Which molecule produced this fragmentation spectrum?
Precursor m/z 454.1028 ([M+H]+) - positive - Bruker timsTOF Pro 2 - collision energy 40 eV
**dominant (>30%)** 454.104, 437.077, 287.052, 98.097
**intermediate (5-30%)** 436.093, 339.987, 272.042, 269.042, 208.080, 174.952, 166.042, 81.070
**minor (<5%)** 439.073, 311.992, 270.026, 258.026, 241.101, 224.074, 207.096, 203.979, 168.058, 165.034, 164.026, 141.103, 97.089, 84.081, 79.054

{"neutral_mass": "453.0948", "precursor_ion": "C20H25ClN3O3S2+", "fragments": "437.077 C20H22ClN2O3S2+; 339.987 C14H11ClNO3S2+; 208.080 C11H14NOS+; 174.952 C5H3O3S2+; 98.097 C6H12N+", "formula": "C20H24ClN3O3S2", "rdbe": "10", "groups": "amide, secondary amine, sulfonamide, benzene ring, piperidine, thiophene, aryl chloride", "smiles": "c1(C(=O)NCC2CCCCN2)sccc1S(=O)(=O)N1CCc2c(Cl)cccc2C1"}
